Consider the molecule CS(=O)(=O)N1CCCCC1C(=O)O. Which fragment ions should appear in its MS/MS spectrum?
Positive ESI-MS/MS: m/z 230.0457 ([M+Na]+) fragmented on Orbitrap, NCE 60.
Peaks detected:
116.049	32
95.049	51
91.054	100
65.038	68
